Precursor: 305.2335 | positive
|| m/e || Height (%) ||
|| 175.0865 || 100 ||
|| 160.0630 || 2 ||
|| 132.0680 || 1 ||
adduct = [M+H]+
neutral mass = 304.2263
formula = C17H28N4O
smiles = CCN(CC)CCCNCc1ccc2c(c1)n(C)c(=O)n2C
instrument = Orbitrap ID-X
collision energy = NCE 60
